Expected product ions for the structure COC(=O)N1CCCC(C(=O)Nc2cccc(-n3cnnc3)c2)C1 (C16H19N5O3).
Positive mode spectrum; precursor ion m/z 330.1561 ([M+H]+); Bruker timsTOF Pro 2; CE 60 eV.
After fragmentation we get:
strong (>30%): 90.034 [C6H4N+] 92.050 [C6H6N+] 133.064 160.075 [C10H10NO+] 161.083 [C8H9N4+] 187.062 [C9H7N4O+]
medium (5-30%): 84.081 [C5H10N+] 89.039 105.045 [C6H5N2+] 132.052 159.067 [C8H7N4+] 173.083 [C9H9N4+]
